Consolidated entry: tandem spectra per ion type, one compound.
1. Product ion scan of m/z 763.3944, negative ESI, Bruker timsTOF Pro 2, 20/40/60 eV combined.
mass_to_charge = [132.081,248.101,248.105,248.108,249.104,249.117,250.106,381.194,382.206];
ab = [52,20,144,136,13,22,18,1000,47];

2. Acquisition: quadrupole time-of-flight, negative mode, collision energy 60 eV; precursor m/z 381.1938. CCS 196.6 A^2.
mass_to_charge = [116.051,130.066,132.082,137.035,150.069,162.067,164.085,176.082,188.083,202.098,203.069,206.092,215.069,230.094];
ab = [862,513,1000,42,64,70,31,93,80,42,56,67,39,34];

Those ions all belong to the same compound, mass 382.2008 from 763.3944 as [2M-H]-; 382.2011 from 381.1938 as [M-H]-.
Q: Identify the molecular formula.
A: C21H26N4O3
Q: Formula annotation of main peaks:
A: from the [2M-H]- precursor, 381.194 C21H25N4O3-; 248.105 C12H14N3O3-; 132.081 C9H10N-
Q: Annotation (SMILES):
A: c1(CCC(=O)N2c3ccccc3CC2C)c(C)nc(N2CCOCC2)[nH]c1=O
